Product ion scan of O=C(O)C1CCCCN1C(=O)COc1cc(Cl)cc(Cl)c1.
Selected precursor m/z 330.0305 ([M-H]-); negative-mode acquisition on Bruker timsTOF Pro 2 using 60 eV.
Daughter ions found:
strong (>30%): 160.9562 124.9803
medium (5-30%): 89.0035
Ion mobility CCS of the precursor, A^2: 174.8
